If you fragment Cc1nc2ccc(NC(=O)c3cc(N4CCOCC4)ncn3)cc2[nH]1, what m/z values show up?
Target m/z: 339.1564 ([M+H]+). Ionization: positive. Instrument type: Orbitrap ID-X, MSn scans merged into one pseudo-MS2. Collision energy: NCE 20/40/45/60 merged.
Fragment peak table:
small peaks	67.0290, 68.0494, 81.0446, 122.0711, 146.0712, 163.0865, 321.1460
mid-size peaks	51.0229, 69.0446, 78.0337, 95.0603, 105.0446, 106.0286, 133.0395, 137.0709
big peaks	166.0974, 174.0662, 339.1562
